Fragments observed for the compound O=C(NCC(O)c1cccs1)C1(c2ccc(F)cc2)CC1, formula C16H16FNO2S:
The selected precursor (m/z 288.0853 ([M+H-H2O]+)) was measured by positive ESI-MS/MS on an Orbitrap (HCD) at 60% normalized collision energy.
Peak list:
109.0444/12[C7H6F+] 115.0539/52[C9H7+] 133.0445/19[C9H6F+] 135.0601/100[C9H8F+]
